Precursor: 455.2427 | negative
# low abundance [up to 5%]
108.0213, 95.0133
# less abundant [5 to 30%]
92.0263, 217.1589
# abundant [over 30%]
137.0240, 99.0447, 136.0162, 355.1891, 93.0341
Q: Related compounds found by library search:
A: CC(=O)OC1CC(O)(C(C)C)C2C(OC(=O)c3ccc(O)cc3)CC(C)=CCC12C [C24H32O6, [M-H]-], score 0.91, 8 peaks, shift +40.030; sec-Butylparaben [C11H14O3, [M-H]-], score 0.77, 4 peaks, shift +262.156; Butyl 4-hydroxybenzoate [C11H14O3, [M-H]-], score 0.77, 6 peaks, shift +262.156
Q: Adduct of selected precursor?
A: [M-H]-
Q: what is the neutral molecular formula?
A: C27H36O6
Q: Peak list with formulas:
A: 355.1891 C22H27O4-, 137.0240 C7H5O3-, 136.0162 C7H4O3-, 99.0447 C5H7O2-, 93.0341 C6H5O-
Q: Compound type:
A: Sesquiterpenoids
Q: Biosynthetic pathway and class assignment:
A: Terpenoids > Sesquiterpenoids > Daucane sesquiterpenoids
Q: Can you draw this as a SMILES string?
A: CC=C(C)C(=O)OC1C=C(C)CC(OC(=O)c2ccc(O)cc2)C2C1(C)CCC2(O)C(C)C
Q: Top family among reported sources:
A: Apiaceae
Q: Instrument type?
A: Orbitrap ID-X
Q: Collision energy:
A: 45% (normalized)
